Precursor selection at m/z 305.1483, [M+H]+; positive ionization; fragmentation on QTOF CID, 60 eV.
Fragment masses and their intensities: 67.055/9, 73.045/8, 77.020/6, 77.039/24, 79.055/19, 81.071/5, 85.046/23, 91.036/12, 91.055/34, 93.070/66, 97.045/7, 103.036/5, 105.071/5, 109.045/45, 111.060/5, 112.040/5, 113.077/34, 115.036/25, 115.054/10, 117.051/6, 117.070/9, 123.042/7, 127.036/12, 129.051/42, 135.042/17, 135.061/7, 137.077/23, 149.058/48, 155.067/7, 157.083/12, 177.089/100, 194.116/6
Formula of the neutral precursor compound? C14H19F3N2O2. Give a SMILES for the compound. C1CC2CC(CC(F)(F)F)CC1N2C(=O)C1(C(N)=O)CC1. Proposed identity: 1-[3-(2,2,2-trifluoroethyl)-8-azabicyclo[3.2.1]octane-8-carbonyl]cyclopropane-1-carboxamide.
